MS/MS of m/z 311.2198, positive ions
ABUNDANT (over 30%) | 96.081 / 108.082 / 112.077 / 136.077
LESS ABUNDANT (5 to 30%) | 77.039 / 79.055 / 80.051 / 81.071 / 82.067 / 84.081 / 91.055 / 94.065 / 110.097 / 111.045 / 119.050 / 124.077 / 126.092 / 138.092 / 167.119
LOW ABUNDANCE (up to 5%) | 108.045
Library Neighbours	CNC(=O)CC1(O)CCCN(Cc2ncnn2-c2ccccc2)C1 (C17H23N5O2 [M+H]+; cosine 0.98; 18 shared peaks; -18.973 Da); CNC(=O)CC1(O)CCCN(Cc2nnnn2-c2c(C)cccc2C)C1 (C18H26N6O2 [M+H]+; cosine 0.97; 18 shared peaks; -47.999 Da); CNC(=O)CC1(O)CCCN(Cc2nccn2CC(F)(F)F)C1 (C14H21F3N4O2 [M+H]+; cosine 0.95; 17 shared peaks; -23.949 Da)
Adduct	[M+H]+
Formula	C14H26N6O2
Precursor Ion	C14H27N6O2+
Rdbe	5
Smiles	CNC(=O)CC1(O)CCCN(Cc2nnnn2C(C)(C)C)C1
Name	2-{1-[(1-tert-butyl-1H-1,2,3,4-tetrazol-5-yl)methyl]-3-hydroxypiperidin-3-yl}-N-methylacetamide
Instrument	Bruker timsTOF Pro 2
Collision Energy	60 eV
Ccs	174.4
